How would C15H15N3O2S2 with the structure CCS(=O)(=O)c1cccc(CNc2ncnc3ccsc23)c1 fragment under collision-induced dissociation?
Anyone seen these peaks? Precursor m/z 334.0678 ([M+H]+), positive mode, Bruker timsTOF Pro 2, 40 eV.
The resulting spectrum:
weak: 89.039 [C7H5+], 107.050, 109.011 [C6H5S+], 152.028 [C6H6N3S+], 240.059 [C13H10N3S+], 270.016 [C13H8N3S2+], 306.037 [C13H12N3O2S2+] | medium: 90.047 [C7H6+], 91.055 [C7H7+], 288.026 [C13H10N3OS2+], 334.068 [C15H16N3O2S2+] | strong: 155.016 [C7H7O2S+], 183.048 [C9H11O2S+], 241.067
